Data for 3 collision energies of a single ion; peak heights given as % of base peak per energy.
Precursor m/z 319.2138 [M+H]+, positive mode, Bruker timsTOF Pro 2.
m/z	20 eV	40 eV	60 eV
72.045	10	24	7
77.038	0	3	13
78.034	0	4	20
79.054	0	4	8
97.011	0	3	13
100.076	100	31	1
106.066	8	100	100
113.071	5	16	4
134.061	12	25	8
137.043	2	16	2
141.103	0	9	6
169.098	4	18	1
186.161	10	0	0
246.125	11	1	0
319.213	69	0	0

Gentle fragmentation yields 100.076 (C5H10NO+) as the main ion, while stronger fragmentation makes 106.066 (C7H8N+) the main ion.
Based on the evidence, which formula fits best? C17H26N4O2. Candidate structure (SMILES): CCN(CC)C(=O)N1CCN(C(=O)C(C)c2cccnc2)CC1.
